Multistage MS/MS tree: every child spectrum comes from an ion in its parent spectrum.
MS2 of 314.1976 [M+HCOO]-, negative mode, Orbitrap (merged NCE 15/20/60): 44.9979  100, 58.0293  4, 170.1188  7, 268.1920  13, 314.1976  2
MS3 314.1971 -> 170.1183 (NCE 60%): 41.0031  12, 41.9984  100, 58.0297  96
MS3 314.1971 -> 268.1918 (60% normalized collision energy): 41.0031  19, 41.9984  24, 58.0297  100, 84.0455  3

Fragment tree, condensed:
C16H28NO5- -(C7H12O3)-> C9H16NO2-
C16H28NO5- -(CH2O2)-> C15H26NO3-
Question: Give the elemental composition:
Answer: C15H27NO3
Question: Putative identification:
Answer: 2-(1-hydroxycyclohexyl)-N-[1-(oxan-4-yl)ethyl]acetamide
Question: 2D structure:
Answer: CC(NC(=O)CC1(O)CCCCC1)C1CCOCC1
